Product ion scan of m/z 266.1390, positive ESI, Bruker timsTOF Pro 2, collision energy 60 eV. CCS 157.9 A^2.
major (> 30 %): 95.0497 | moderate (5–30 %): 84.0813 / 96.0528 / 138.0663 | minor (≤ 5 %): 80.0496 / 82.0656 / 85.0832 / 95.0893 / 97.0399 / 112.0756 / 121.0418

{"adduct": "[M+H]+", "neutral_mass": "265.1314", "fragments": "138.0663 C8H10O2+; 112.0756 C6H10NO+; 95.0497 C6H7O+; 84.0813 C5H10N+", "formula": "C14H19NO4", "rdbe": "6", "smiles": "Cc1ccc(CCC(=O)N2CCCC(C(=O)O)C2)o1"}
